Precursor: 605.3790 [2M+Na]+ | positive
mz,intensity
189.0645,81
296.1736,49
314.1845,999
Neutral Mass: 291.1947
Formula: C16H25N3O2
Groups: amide; alcohol; pyridine
Smiles: CN(C)c1ccnc(C(=O)NCC2(O)CCCCCC2)c1
Instrument: Bruker timsTOF Pro 2
Collision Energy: 40 eV
Ccs: 249.3
